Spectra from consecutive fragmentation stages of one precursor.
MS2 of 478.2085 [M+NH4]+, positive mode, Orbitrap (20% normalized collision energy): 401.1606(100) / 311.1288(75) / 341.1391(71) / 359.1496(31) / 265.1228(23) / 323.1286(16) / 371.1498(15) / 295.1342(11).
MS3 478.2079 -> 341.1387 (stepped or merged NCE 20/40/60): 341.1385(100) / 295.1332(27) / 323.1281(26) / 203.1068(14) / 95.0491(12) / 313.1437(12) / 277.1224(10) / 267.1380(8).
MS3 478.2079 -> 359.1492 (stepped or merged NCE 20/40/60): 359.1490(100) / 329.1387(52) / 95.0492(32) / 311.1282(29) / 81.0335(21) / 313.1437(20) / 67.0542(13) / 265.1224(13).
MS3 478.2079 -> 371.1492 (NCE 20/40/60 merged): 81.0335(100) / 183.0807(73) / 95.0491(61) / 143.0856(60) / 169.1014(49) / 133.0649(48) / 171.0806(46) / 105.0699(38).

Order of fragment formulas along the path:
C24H32NO9+ -(C4H11NO4)-> C20H21O5+
C24H32NO9+ -(C4H9NO3)-> C20H23O6+
C24H32NO9+ -(C3H9NO3)-> C21H23O6+
{"formula": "C24H28O9", "np_class": "Terpenoids; Diterpenoids", "name": "Teucryeminone", "smiles": "CC(=O)OCC12C(=O)CC(C)C3(CC(c4ccoc4)OC3=O)C1CCC(OC(C)=O)C21CO1", "reported_from": "Teucrium yemense, Teucrium brevifolium"}
